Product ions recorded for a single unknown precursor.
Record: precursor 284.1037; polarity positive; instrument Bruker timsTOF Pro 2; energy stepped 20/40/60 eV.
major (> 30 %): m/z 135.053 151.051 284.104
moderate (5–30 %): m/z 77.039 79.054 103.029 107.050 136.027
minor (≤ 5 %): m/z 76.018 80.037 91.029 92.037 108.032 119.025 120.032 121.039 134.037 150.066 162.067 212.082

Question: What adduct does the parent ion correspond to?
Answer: [M+H]+
Question: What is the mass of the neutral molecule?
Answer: 283.0957
Question: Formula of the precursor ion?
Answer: C15H14N3O3+
Question: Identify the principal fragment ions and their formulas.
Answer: 150.066 C7H8N3O+; 108.032 C5H4N2O+; 107.050 C7H7O+; 80.037 C4H4N2+; 79.054 C6H7+; 77.039 C6H5+
Question: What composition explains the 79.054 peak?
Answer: C6H7+
Question: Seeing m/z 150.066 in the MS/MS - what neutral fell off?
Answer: C8H6O2
Question: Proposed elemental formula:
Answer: C15H13N3O3
Question: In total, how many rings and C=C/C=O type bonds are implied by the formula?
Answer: 11
Question: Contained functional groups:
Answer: methoxy; pyridine; furan
Question: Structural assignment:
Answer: n1oc(C2CC2c2ccco2)nc1-c1ccc(OC)nc1
